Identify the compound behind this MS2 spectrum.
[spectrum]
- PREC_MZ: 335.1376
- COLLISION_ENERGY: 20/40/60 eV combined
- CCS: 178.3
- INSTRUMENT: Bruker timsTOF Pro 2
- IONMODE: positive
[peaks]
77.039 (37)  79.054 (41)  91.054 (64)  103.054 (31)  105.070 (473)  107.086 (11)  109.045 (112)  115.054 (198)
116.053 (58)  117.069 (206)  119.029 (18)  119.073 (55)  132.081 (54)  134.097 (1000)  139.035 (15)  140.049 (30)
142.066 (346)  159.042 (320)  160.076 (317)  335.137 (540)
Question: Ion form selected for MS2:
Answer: [M+H]+
Question: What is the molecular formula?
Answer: C18H17F3N2O
Question: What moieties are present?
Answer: urea, benzene ring, trifluoromethyl
Question: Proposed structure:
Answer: O=C(NCc1cccc(C(F)(F)F)c1)N1CCc2ccccc2C1
Question: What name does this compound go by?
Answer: N-{[3-(trifluoromethyl)phenyl]methyl}-1,2,3,4-tetrahydroisoquinoline-2-carboxamide
